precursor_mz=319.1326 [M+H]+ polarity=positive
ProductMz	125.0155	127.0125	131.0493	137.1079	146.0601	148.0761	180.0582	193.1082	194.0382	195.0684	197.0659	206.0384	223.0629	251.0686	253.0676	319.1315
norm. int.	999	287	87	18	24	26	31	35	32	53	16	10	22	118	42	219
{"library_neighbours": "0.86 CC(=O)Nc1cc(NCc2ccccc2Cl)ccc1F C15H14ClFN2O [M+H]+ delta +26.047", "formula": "C16H19ClN4O", "fragments": "251.0686 C11H12ClN4O+; 194.0382 C10H9ClNO+; 193.1082 C9H13N4O+; 180.0582 C10H11ClN+; 125.0155 C7H6Cl+", "diagnostic_ions": "125.0155 = chlorobenzyl", "rdbe": "9", "smiles": "Cc1n[nH]nc1C(=O)N(Cc1ccccc1Cl)C1CCCC1", "instrument": "Bruker timsTOF Pro 2", "collision_energy": "20 eV", "ccs": "172.7"}
